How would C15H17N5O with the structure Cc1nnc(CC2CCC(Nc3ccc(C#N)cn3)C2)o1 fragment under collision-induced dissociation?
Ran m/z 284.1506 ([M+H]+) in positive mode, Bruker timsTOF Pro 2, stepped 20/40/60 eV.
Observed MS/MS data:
# m/z (Th) | rel_int | Ion
65.0391 | 3 | C5H5+
67.0547 | 26 | C5H7+
76.0185 | 3 | C5H2N+
79.0544 | 6 | C6H7+
81.0702 | 7 | C6H9+
99.0560 | 50 | C4H7N2O+
103.0297 | 16 | C6H3N2+
120.0565 | 33 | C6H6N3+
165.1030 | 100 | C9H13N2O+
228.1135 | 4 | C13H14N3O+
266.1402 | 10 | C15H16N5+
284.1511 | 100 | C15H18N5O+
CCS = 167.4
